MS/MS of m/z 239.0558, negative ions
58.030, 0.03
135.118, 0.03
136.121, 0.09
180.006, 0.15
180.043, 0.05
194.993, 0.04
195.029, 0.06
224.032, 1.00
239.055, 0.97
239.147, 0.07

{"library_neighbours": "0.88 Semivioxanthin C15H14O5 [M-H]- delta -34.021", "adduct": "[M-H]-", "candidate_formulas": "C11H12O6 (-1.3 ppm), C12H13FO2S (+4.4 ppm), C12H16OS2 (-4.9 ppm); 11 CHNOPSFCl formulas within 5 ppm", "formula": "C11H12O6", "fragments": "224.032 C10H8O6-, 195.029 C9H7O5-, 180.043 C9H8O4-, 180.006 C8H4O5-", "rdbe": "6", "smiles": "COc1c(O)cc2c(c1O)C(C(C)O)OC2=O", "name": "4,6-dihydroxy-3-(1-hydroxyethyl)-5-methoxy-3H-2-benzofuran-1-one", "instrument": "Orbitrap ID-X", "collision_energy": "NCE 20"}
